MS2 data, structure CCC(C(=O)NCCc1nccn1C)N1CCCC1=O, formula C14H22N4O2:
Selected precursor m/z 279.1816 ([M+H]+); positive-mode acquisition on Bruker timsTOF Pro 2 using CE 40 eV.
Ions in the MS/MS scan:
69.0335; 7
98.0964; 7
109.0766; 24
126.0918; 100
153.1026; 3
Ion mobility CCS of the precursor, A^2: 162.1
